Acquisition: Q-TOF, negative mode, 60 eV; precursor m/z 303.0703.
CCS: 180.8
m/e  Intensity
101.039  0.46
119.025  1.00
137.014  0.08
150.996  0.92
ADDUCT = [M-H]-
FORMULA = C16H14ClFN2O
GROUPS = amide, benzene ring, pyridine, aryl fluoride, aryl chloride
SMILES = O=C(Nc1ccncc1F)C1(c2ccc(Cl)cc2)CCC1
